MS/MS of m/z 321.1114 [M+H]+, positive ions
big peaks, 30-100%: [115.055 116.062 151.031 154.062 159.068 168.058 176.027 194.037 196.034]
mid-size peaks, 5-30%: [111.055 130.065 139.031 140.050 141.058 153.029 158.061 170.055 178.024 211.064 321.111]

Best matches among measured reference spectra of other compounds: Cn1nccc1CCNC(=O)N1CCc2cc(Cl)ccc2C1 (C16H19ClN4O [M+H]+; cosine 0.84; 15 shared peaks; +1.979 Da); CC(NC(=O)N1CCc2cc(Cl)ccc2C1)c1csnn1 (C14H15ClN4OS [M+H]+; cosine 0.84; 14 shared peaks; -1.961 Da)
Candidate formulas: C15H17ClN4O2 (+0.4 ppm), C8H17ClN10S (-1.8 ppm), C20H16O4 (-2.3 ppm), C9H18F2N2O8 (+3.1 ppm), C13H13F5N4 (-6.0 ppm); 70 CHNOPSFCl formulas within 10 ppm
From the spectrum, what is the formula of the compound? C15H17ClN4O2
Which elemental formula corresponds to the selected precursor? C15H18ClN4O2+
Key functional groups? urea, benzene ring, aryl chloride
Compound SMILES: Cc1noc(CCNC(=O)N2CCc3c(Cl)cccc3C2)n1
MS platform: Bruker timsTOF Pro 2
Which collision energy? 20/40/60 eV combined
CCS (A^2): 175.6
